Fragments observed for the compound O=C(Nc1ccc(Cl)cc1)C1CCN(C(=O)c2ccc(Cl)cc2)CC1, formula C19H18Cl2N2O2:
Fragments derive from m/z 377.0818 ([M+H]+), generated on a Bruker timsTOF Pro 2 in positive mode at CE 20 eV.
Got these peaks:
strong (>30%): 138.9951 [C7H4ClO+] 222.0689 [C12H13ClNO+] 250.0638 [C13H13ClNO2+] 377.0822 [C19H19Cl2N2O2+]
medium (5-30%): 178.0429 [C10H9ClN+] 221.0846 [C12H14ClN2+]
